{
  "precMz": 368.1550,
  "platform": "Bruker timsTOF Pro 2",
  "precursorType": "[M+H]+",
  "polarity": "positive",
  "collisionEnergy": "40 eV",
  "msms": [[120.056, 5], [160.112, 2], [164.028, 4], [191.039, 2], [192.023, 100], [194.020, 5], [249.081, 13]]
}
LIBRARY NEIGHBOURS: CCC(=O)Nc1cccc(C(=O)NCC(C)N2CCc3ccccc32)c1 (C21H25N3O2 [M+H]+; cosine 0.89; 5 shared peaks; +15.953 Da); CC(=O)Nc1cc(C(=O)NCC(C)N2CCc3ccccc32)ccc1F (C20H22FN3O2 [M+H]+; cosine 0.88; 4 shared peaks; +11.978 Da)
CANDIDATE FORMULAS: C16H28ClFNO3P (-0.6 ppm), C14H24F2N3O4P (+1.3 ppm), C19H21N5OS (+2.8 ppm), C11H19F6N5O2 (+9.3 ppm); 73 CHNOPSFCl formulas within 10 ppm
FORMULA: C19H21N5OS
SMILES: CC(CNC(=O)c1csc(-c2cnn(C)c2)n1)N1CCc2ccccc21
